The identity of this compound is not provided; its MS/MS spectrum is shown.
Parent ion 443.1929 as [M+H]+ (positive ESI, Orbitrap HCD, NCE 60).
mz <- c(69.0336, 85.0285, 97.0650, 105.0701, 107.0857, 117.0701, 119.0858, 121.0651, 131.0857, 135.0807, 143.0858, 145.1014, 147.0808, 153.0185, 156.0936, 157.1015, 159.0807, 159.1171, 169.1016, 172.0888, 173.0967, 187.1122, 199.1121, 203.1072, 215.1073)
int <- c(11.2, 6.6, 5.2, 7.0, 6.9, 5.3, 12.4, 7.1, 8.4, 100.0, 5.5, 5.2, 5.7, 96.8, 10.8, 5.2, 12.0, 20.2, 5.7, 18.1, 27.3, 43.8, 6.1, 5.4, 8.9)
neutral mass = 442.1839
fragments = 187.1122 C13H15O+; 173.0967 C12H13O+; 135.0807 C9H11O+
formula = C21H30O10
smiles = CC(C=CC1(O)C(C)=CC(=O)CC1(C)COC1OC(CO)C(O)C(O)C1O)=CC(=O)O
